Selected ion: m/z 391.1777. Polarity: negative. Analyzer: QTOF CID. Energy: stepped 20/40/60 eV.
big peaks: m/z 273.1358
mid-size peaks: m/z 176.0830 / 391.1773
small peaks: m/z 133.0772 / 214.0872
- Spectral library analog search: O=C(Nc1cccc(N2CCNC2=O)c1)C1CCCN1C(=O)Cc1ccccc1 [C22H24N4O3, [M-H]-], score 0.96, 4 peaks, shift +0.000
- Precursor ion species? [M+CH3COO]-
- Anyone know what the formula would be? C17H21FN4O2
- What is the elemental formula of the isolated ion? C19H24FN4O4-
- Give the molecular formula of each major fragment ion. 273.1358 C14H17N4O2-
- Which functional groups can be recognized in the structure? amide; alcohol; benzene ring; piperidine; pyrimidine; aryl fluoride
- Suggested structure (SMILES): CN(C)C(=O)CC1(O)CCCN(c2ncnc3cccc(F)c23)C1
- Annotated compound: 2-[1-(5-fluoroquinazolin-4-yl)-3-hydroxypiperidin-3-yl]-N,N-dimethylacetamide
